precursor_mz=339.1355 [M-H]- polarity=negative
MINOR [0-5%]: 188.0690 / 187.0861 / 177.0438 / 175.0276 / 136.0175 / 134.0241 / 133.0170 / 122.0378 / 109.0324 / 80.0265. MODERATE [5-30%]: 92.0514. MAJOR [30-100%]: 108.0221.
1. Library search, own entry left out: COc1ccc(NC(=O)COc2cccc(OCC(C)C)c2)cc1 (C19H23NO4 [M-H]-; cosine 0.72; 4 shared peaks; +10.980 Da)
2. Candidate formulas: C19H20N2O4 (+1.4 ppm), C11H21F5N2O4 (+1.8 ppm), C18H25ClO4 (-4.0 ppm), C17H17FN6O (-5.9 ppm), C14H18F2N6O2 (-9.3 ppm); 64 CHNOPSFCl formulas within 10 ppm
3. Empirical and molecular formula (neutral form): C19H20N2O4
4. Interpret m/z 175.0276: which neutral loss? C10H14NO
5. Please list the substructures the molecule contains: amide; lactam; phenol; methoxy; benzene ring
6. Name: 2-hydroxy-3-methoxy-N-(5-methyl-2-oxo-1-phenylpyrrolidin-3-yl)benzamide
7. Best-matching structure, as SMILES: COc1cccc(C(=O)NC2CC(C)N(c3ccccc3)C2=O)c1O
8. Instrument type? Bruker timsTOF Pro 2
9. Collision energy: 60 eV
10. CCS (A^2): 186.6
